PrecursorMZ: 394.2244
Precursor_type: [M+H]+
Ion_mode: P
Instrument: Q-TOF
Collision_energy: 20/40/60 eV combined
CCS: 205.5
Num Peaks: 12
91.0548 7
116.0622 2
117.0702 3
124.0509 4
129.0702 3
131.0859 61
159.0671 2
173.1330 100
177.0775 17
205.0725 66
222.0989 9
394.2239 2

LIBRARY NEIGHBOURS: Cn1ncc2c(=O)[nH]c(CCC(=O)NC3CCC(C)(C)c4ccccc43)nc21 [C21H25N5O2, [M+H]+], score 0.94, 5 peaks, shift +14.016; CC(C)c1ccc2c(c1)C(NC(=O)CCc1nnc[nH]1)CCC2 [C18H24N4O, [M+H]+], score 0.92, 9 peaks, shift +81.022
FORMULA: C22H27N5O2
FRAGMENTS: 222.0989 C9H12N5O2+; 205.0725 C9H9N4O2+; 177.0775 C8H9N4O+; 173.1330 C13H17+; 131.0859 C10H11+; 129.0702 C10H9+; 117.0702 C9H9+; 91.0548 C7H7+
DIAGNOSTIC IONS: 91.0548 = benzyl/tropylium
SMILES: c12nc(CCC(=O)NC3CCCc4ccc(C(C)C)cc43)[nH]c(=O)c1cnn2C
